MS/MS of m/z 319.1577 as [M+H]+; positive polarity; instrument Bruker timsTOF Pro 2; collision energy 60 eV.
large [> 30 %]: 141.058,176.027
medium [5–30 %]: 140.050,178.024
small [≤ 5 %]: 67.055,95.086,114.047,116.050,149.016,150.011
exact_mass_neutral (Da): 318.1499. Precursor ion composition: C18H24ClN2O+. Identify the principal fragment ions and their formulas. 176.027 C10H7ClN+; 141.058 C10H7N+; 140.050 C10H6N+. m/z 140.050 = C10H6N+. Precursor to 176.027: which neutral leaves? C8H17NO. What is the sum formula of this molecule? C18H23ClN2O. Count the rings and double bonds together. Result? 8. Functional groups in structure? alcohol, tertiary amine, benzene ring, pyridine, aryl chloride. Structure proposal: CN(Cc1ccc(Cl)c2cccnc12)C1CCC(CO)CC1.
